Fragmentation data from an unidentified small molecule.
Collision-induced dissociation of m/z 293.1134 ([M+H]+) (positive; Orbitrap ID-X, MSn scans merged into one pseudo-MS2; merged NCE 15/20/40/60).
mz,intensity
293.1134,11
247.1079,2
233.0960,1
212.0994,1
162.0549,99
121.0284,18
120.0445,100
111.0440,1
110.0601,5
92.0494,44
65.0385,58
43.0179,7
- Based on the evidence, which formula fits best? C14H16N2O5
- Best-matching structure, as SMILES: CC(=O)Nc1ccc(C(=O)N2CCOC(C(=O)O)C2)cc1
